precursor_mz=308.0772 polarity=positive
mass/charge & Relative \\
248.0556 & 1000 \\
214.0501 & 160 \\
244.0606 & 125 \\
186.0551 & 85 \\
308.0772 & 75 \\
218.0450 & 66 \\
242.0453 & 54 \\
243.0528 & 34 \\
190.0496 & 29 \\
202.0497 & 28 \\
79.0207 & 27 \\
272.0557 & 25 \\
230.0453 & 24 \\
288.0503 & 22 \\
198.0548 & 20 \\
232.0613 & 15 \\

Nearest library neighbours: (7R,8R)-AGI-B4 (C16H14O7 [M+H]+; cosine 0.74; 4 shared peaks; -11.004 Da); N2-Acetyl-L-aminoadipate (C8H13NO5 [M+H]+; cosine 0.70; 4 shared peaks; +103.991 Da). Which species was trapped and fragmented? [M+H]+. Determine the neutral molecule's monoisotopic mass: 307.0692. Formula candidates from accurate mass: C10H10ClN9O (+0.8 ppm), C9H10N9O2P (+1.4 ppm), C14H13NO7 (+2.4 ppm), C10H17F4NOS2 (+3.8 ppm), C8H15ClN7O2P (-4.6 ppm); 27 CHNOPSFCl formulas within 5 ppm. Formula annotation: C14H13NO7. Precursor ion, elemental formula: C14H14NO7+. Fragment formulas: 248.0556 C12H10NO5+, 244.0606 C13H10NO4+, 214.0501 C12H8NO3+. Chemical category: Benzoquinolines. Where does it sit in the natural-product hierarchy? Alkaloids; Tyrosine alkaloids; Amarylidaceae alkaloids. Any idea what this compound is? Narciclasine. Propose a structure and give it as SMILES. c12cc3c(c(O)c1OCO2)C(=O)NC1C3=CC(O)C(O)C1O. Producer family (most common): Amaryllidaceae. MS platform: Orbitrap ID-X. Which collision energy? NCE 45.
